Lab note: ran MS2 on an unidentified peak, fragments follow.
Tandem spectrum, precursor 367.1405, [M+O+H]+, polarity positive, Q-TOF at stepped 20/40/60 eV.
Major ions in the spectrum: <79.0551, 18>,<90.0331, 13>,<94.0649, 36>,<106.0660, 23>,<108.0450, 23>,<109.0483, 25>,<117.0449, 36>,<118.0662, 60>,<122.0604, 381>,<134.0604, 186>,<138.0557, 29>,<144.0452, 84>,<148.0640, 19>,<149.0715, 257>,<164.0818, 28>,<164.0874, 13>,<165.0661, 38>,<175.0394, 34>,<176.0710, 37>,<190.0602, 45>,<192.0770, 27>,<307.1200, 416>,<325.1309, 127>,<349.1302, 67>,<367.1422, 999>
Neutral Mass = 350.1379
Precursor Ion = C19H19N4O4+
Fragments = 349.1302 C19H17N4O3+, 307.1200 C17H15N4O2+, 144.0452 C9H6NO+, 134.0604 C8H8NO+, 122.0604 C7H8NO+
Neutral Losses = H2O (water) to 349.1302
Formula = C19H18N4O3
Rdbe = 13
Groups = amide, methoxy, benzene ring, pyridine
Name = 1-[(2S)-2-{3-[(6-methoxypyridin-3-yl)methyl]-1,2,4-oxadiazol-5-yl}-2,3-dihydro-1H-indol-1-yl]ethan-1-one
Smiles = COc1ccc(Cc2noc(C3Cc4ccccc4N3C(C)=O)n2)cn1
